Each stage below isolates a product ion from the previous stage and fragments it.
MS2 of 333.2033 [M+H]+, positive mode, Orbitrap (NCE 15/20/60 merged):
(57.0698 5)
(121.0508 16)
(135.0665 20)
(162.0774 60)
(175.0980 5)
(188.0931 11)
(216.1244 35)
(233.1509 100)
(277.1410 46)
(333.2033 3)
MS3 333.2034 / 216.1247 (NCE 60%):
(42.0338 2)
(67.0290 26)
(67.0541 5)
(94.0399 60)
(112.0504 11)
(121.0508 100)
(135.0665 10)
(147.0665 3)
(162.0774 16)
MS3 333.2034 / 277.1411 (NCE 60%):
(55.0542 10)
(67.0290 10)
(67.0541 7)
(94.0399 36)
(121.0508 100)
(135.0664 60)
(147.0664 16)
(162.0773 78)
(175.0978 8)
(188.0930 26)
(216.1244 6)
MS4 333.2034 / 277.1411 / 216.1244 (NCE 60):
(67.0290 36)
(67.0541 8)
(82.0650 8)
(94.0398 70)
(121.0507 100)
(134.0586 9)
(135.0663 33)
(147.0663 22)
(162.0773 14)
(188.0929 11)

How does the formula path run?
C16H25N6O2+, minus C5H11NO2 gives C11H14N5+
C16H25N6O2+, minus C4H8 gives C12H17N6O2+, minus CH3NO2 gives C11H14N5+
{"formula": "C16H24N6O2", "smiles": "Cc1nnc2c(N3CCC(NC(=O)OC(C)(C)C)CC3)nccn12"}
